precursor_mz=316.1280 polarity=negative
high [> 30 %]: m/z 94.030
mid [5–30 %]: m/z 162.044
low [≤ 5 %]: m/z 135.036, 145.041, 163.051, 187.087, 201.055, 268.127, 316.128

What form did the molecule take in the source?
[M-H]-
MolecularFormula:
C14H18F3N3O2
Propose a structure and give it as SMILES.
c1cc(C(=O)N2CCN(CC(F)(F)F)CC2(C)C)[nH]c(=O)c1
MS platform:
Bruker timsTOF Pro 2
Energy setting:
40 eV
CCS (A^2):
173.4
